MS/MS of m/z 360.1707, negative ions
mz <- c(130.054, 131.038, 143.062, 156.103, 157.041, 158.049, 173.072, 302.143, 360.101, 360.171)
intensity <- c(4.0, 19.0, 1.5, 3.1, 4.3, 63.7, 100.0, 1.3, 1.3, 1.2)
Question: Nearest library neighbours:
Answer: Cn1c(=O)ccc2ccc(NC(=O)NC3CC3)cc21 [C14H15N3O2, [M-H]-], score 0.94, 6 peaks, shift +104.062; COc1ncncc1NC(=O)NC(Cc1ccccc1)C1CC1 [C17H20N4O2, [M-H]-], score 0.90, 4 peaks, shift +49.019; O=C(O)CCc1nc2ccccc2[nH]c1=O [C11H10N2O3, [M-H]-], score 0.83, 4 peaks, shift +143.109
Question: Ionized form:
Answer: [M-H]-
Question: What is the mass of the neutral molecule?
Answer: 361.1790
Question: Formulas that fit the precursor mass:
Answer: C13H29ClFN3O5 (0.0 ppm), C22H23N3O2 (-2.9 ppm), C18H19N9 (+4.5 ppm); 28 CHNOPSFCl formulas within 5 ppm
Question: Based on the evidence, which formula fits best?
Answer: C22H23N3O2
Question: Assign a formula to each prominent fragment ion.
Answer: 173.072 C10H9N2O-, 158.049 C9H6N2O-, 157.041 C9H5N2O-, 130.054 C8H6N2-
Question: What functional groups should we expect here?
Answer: urea; benzene ring; pyridine
Question: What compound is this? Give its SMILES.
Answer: Cn1c(=O)ccc2ccc(NC(=O)NC3(C)CCCc4ccccc43)cc21
Question: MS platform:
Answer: Orbitrap ID-X, MSn scans merged into one pseudo-MS2
Question: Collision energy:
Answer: NCE 20/30/40/60 merged
